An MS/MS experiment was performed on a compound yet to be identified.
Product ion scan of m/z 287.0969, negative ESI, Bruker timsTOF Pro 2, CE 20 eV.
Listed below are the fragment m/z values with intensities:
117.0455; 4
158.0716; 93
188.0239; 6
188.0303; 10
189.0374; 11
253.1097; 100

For [M-H]- the neutral molecule weighs 287.0969 + 1.0073 = 288.1042.
37 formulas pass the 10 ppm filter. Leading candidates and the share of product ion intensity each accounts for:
C14H16N4OS -1.1 ppm, 97%
C6H18ClFN8S -2.1 ppm, 97%
C11H17FN4O2S -5.0 ppm, 97%
C8H21ClN4O3S +6.6 ppm, 91%
C7H21N4O4PS +7.2 ppm, 96%
Fragment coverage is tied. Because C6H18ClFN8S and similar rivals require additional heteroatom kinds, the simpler C14H16N4OS is chosen (-1.1 ppm; RDBE 9).
Going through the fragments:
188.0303 C9H6N3S-, loss of C5H9NO
158.0716 C9H8N3-, loss of C5H7NOS
Fragment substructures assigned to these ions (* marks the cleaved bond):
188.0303 *SCc1nc(N)c2ccccc2n1
158.0716 *Cc1nc(N)c2ccccc2n1
On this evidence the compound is 2-{[(4-aminoquinazolin-2-yl)methyl]sulfanyl}-N-(prop-2-en-1-yl)acetamide (C14H16N4OS), SMILES c12ccccc1c(N)nc(CSCC(=O)NCC=C)n2.
